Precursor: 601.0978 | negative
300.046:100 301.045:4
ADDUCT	[2M-H]-
NEUTRAL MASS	301.0517
FORMULA	C13H13ClFNO4
INSTRUMENT	Bruker timsTOF Pro 2
COLLISION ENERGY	20 eV
CCS	222.2
